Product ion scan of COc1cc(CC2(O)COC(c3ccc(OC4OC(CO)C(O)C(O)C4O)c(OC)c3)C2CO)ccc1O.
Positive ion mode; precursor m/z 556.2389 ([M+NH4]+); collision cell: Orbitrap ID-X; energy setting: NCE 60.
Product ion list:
```
(85.0281, 140)
(103.0539, 172)
(131.0489, 381)
(137.0596, 999)
(174.0678, 165)
(175.0755, 232)
(187.0754, 635)
(189.0911, 219)
(231.0806, 112)
(248.0833, 117)
(279.1024, 121)
(291.1021, 121)
```
